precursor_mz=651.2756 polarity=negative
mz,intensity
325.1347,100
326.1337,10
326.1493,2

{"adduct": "[2M-H]-", "neutral_mass": "326.1413", "formula": "C14H22N4O3S", "rdbe": "6", "instrument": "Bruker timsTOF Pro 2", "collision_energy": "20 eV", "ccs": "244.6"}
